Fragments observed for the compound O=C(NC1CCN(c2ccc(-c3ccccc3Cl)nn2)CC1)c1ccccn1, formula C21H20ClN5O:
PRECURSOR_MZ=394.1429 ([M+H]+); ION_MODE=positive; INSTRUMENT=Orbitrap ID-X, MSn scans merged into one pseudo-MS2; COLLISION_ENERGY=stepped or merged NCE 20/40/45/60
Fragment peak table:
S (30-100%): 394.143 [C21H21ClN5O+]	272.095 [C15H15ClN3+]	218.048 [C11H9ClN3+]
M (5-30%): 315.101 [C16H16ClN4O+]	244.064 [C13H11ClN3+]	191.037 [C10H8ClN2+]	189.021 [C10H6ClN2+]	139.006
W (0-5%): 129.010	96.044 [C5H6NO+]	75.023 [C6H3+]
